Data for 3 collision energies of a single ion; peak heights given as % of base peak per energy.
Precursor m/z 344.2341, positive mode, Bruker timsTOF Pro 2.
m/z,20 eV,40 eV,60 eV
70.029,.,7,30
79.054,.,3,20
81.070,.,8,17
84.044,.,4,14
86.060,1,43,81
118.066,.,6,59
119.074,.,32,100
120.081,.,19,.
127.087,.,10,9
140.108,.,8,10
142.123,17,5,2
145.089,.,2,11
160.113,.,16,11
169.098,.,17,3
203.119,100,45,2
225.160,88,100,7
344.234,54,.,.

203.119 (C12H15N2O+) is most intense at low collision energy but is overtaken by 119.074 (C8H9N+) at high collision energy.
- What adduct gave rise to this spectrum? [M+H]+
- Major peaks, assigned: 225.160 C12H21N2O2+; 203.119 C12H15N2O+; 169.098 C8H13N2O2+; 160.113 C11H14N+; 145.089 C10H11N+; 142.123 C8H16NO+; 127.087 C6H11N2O+; 120.081 C8H10N+
- what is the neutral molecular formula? C20H29N3O2
- Any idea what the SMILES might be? CC(CNC(=O)N1CCOCC1CC1CC1)N1CCc2ccccc21
